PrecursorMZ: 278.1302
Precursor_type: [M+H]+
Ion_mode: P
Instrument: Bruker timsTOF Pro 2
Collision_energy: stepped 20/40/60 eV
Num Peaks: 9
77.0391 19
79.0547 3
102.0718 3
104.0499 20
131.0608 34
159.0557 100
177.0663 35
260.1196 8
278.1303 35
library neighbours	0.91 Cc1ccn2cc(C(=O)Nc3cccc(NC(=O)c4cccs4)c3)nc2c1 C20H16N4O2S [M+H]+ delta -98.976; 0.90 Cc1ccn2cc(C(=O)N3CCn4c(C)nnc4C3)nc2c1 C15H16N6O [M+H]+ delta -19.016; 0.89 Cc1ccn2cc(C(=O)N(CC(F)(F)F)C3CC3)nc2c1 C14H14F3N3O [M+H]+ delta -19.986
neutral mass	277.1227
candidate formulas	C14H16FN3O2 (+1.0 ppm), C16H20ClNO (-1.5 ppm), C12H21FNO3P (-5.0 ppm); 18 CHNOPSFCl formulas within 10 ppm
formula	C14H16FN3O2
groups	amide; alcohol; pyridine; pyrrolidine; imidazole
smiles	Cc1ccn2cc(C(=O)N3CC(F)CC3CO)nc2c1
